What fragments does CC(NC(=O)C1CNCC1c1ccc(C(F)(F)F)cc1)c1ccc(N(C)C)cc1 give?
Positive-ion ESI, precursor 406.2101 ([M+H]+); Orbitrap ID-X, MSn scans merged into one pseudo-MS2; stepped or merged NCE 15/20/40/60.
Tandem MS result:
Dominant: 148.1120
Intermediate: 91.0542, 105.0699, 117.0573, 118.0651, 120.0808, 121.0886, 132.0808, 133.0886, 146.0965
Minor: 95.0491, 147.1043
